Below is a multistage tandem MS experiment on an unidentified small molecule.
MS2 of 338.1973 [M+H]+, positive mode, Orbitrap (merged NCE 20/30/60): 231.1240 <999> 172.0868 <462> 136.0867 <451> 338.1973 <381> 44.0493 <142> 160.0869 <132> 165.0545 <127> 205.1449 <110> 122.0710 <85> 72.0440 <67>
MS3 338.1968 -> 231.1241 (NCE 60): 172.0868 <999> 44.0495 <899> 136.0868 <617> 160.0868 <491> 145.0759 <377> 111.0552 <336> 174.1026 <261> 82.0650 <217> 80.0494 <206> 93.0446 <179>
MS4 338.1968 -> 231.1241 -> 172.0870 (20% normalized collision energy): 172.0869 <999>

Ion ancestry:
C19H24N5O+ -(C7H9N)-> C12H15N4O+ -(C2H5NO)-> C10H10N3+
Question: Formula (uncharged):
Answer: C19H23N5O
Question: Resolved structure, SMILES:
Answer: Cc1ccnc(N2CC3CN(C(=O)Nc4ccccc4C)CC3C2)n1
Question: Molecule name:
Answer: N-(2-methylphenyl)-5-(4-methylpyrimidin-2-yl)-octahydropyrrolo[3,4-c]pyrrole-2-carboxamide
